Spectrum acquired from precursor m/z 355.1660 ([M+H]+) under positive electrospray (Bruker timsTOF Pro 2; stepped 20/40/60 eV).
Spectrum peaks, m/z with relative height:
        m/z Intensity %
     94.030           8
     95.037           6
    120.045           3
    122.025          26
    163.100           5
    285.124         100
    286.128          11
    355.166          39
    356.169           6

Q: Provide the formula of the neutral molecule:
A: C20H22N2O4
Q: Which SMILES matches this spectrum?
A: CC1(C)CN(C(=O)c2ccnc(OC3CCOC3)c2)c2ccccc2O1
